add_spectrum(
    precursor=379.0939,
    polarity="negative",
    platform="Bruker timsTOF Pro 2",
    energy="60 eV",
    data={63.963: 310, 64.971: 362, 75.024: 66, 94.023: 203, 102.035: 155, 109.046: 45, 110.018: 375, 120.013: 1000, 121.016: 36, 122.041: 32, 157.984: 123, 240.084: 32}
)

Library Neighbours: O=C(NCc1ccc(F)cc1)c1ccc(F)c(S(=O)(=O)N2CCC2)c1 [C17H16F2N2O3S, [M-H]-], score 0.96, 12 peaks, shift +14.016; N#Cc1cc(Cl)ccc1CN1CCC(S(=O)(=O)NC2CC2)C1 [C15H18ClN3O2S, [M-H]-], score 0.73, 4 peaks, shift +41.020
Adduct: [M-H]-
Candidate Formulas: C18H18F2N2O3S (+1.5 ppm), C17H23ClF2O3S (-3.3 ppm), C14H24ClF3O4S (-6.4 ppm), C10H19F3N4O6S (+9.0 ppm), C25H16O4 (-9.7 ppm); 165 CHNOPSFCl formulas within 10 ppm
Formula: C18H18F2N2O3S
Fragments: 120.013 C3H6NO2S-, 64.971 HO2S-, 63.963 O2S-
Groups: amide; sulfonamide; benzene ring; aryl fluoride
Smiles: c1cc(C(=O)NCc2ccc(C)c(F)c2)cc(S(=O)(=O)N2CCC2)c1F
